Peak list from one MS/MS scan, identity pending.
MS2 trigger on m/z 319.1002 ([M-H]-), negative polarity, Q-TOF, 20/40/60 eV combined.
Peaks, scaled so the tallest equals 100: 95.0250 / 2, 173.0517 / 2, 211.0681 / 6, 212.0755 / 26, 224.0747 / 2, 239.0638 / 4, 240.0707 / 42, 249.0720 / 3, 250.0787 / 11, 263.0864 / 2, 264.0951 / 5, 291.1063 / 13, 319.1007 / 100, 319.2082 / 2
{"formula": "C18H13FN4O", "smiles": "Cc1cc(F)c2[nH]c(-c3ccc(Oc4cnccn4)cc3)nc2c1"}
